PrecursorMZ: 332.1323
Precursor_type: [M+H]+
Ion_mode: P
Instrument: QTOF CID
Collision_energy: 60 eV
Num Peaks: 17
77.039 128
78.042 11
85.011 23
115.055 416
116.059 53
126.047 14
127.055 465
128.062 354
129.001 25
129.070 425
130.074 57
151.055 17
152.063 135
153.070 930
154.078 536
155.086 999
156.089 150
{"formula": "C18H21NO3S", "smiles": "CN(CCc1cccc2ccccc12)C(=O)C1CCS(=O)(=O)C1", "name": "N-methyl-N-[2-(naphthalen-1-yl)ethyl]-1,1-dioxo-1lambda6-thiolane-3-carboxamide"}
